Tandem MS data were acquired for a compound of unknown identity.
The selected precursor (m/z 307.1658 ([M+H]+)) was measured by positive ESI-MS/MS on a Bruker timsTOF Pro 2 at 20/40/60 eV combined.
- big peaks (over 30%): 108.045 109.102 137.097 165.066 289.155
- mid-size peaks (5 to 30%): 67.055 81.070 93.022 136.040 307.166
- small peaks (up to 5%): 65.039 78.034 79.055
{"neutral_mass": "306.1580", "precursor_ion": "C16H23N2O4+", "fragments": "289.155 C16H21N2O3+; 165.066 C8H9N2O2+; 137.097 C9H13O+; 109.102 C8H13+; 108.045 C6H6NO+", "neutral_losses": "H2O (water) to 289.155", "formula": "C16H22N2O4", "rdbe": "7", "groups": "carboxylic acid, amide, methoxy, pyridine", "smiles": "COc1ccnc(C(=O)NCC(C(=O)O)C2CCCCC2)c1"}
